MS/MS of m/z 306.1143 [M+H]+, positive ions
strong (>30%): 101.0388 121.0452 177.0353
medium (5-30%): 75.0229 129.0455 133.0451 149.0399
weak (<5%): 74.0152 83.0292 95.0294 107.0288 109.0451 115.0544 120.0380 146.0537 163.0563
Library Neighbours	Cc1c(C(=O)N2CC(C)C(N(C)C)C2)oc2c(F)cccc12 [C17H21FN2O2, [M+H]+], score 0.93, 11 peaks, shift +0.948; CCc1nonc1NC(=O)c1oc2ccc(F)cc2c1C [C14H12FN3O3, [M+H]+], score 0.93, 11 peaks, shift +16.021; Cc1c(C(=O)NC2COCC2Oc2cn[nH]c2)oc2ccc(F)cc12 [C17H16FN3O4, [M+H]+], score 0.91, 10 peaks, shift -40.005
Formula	C16H16FNO4
Fragments	177.0353 C10H6FO2+; 149.0399 C9H6FO+; 133.0451 C9H6F+; 121.0452 C8H6F+; 101.0388 C8H5+
Groups	amide, benzene ring, morpholine, furan, aryl fluoride
Smiles	Cc1c(C(=O)N2CCOC3COCC32)oc2ccc(F)cc12
Instrument	Bruker timsTOF Pro 2
Collision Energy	60 eV
Ccs	165.7
